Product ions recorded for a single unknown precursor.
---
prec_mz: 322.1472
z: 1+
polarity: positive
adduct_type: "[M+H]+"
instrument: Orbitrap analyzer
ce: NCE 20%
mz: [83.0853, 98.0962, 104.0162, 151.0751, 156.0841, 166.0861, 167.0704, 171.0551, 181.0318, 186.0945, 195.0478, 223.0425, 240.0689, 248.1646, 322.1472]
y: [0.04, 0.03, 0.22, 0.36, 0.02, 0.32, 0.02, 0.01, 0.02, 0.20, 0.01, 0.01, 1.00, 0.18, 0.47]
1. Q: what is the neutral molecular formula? C17H23NO3S
2. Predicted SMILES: COc1ccc(OC)c(C2SCC(=O)N2C2CCCCC2)c1
3. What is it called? 3-cyclohexyl-2-(2,5-dimethoxyphenyl)-1,3-thiazolidin-4-one
